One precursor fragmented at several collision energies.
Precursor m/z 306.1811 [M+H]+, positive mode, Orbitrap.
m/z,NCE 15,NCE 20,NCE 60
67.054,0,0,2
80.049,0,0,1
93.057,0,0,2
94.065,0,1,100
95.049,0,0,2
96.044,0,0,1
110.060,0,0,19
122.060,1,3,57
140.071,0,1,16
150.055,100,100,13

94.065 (C6H8N+) becomes the base peak at high energy, while 150.055 (C8H8NO2+) holds that role at low energy.
- Product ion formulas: 150.055 C8H8NO2+, 140.071 C7H10NO2+, 122.060 C7H8NO+, 110.060 C6H8NO+, 94.065 C6H8N+
- Anyone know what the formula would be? C16H23N3O3
- SMILES: C(C(=O)N1CCNC(=O)C1CC(C)C)n1ccc(C)cc1=O
